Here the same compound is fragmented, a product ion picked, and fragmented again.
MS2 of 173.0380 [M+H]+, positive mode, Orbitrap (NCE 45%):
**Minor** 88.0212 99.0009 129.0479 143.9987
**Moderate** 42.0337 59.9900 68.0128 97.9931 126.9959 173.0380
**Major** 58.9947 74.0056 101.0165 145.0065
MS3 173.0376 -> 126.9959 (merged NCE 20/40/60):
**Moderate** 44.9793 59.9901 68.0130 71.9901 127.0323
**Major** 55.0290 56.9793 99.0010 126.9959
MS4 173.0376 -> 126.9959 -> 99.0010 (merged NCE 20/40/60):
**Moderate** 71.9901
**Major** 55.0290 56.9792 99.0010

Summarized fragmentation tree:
C6H9N2O2S+ -(C2H6O)-> C4H3N2OS+ -(CO)-> C3H3N2S+
- Identify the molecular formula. C6H8N2O2S
- Annotated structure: CCNc1ncc(C(=O)O)s1
